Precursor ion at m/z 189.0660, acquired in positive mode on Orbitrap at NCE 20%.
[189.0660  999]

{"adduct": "[M+H]+", "formula": "C10H8N2O2"}
